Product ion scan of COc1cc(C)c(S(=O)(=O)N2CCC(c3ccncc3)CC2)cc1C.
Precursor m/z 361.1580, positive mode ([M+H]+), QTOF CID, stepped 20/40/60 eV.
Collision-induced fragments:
361.160: 100 "C19H25N2O3S+" | 162.116: 9 "C10H14N2+" | 161.109: 2 "C10H13N2+" | 135.081: 2 "C9H11O+" | 132.082: 2 "C9H10N+" | 120.082: 84 "C8H10N+" | 107.073: 2 "C7H9N+" | 106.066: 5 "C7H8N+" | 93.058: 2 "C6H7N+"
CCS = 194.3
